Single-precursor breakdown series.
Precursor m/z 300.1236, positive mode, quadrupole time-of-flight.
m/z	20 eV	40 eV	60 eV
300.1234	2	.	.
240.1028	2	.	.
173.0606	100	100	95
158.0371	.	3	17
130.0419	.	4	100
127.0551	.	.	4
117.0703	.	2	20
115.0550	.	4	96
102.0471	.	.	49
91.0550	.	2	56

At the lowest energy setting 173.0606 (C11H9O2+) is the base peak; at the highest, 130.0419 (C9H6O+) is.
{"adduct": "[M+H]+", "fragments": "173.0606 C11H9O2+; 158.0371 C10H6O2+; 130.0419 C9H6O+; 117.0703 C9H9+; 115.0550 C9H7+; 102.0471 C8H6+; 91.0550 C7H7+", "formula": "C17H17NO4", "smiles": "C#CCC(NC(=O)c1coc2ccc(CC)cc12)C(=O)OC", "name": "methyl 2-[(5-ethyl-1-benzofuran-3-yl)formamido]pent-4-ynoate"}
